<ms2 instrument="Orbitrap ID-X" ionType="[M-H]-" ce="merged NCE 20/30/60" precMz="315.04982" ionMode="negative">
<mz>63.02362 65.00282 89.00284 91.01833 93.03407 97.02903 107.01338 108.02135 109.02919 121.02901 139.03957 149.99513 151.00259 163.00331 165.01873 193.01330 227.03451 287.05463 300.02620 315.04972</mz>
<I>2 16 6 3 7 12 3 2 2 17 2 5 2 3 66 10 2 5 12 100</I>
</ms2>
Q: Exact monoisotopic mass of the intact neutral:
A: 316.0583
Q: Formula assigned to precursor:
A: C16H11O7-
Q: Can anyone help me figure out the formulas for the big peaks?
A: 300.02620 C15H8O7-, 287.05463 C15H11O6-, 193.01330 C9H5O5-, 165.01873 C8H5O4-, 93.03407 C6H5O-, 89.00284 C6HO-
Q: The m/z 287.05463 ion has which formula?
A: C15H11O6-
Q: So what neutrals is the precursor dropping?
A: CH3 (a methyl radical) to 300.02620, CO (carbon monoxide) to 287.05463
Q: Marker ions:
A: 151.00259 = flavonoid A-ring RDA ion (1,3A-)
Q: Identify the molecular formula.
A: C16H12O7
Q: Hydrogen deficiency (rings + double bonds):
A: 11
Q: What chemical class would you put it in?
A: Flavonoids / Flavones
Q: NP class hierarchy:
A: Shikimates and Phenylpropanoids / Flavonoids
Q: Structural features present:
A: phenol, methoxy, benzene ring
Q: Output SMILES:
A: c1(=O)c(O)c(-c2ccc(O)c(O)c2)oc2cc(OC)cc(O)c12
Q: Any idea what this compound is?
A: Rhamnetin
Q: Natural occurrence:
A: Vellozia streptophylla, Chromolaena odorata, Vitis vinifera and others
